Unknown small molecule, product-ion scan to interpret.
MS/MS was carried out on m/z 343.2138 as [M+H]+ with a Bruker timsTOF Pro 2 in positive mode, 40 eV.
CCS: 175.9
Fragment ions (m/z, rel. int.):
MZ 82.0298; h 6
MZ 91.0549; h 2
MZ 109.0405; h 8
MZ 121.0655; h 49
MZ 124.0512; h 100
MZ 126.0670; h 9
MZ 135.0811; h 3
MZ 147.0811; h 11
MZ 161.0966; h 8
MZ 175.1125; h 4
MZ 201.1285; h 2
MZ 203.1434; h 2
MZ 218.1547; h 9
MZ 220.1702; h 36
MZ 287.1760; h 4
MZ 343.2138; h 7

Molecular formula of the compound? C19H26N4O2. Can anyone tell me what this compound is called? 4-{4-[2-(4-methoxyphenyl)ethyl]piperidine-1-carbonyl}-1-methyl-1H-pyrazol-5-amine. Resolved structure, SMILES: n1(C)ncc(C(=O)N2CCC(CCc3ccc(OC)cc3)CC2)c1N.
